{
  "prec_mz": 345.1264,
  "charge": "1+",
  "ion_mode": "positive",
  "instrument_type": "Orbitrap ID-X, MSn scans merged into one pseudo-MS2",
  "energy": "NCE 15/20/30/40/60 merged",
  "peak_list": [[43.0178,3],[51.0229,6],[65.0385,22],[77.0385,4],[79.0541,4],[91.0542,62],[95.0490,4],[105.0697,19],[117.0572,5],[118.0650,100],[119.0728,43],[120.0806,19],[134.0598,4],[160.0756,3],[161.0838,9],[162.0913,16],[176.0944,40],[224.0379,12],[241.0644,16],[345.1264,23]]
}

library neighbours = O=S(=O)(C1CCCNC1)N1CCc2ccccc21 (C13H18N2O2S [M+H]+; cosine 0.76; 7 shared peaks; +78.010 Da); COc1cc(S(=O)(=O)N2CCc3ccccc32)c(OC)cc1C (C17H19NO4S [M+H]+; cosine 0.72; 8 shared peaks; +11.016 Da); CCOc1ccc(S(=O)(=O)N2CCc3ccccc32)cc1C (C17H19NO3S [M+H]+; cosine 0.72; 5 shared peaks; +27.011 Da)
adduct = [M+H]+
neutral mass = 344.1195
formula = C18H20N2O3S
smiles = CC(=O)N1CCc2cc(S(=O)(=O)NC(C)c3ccccc3)ccc21
name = 1-acetyl-N-(1-phenylethyl)-5-indolinesulfonamide
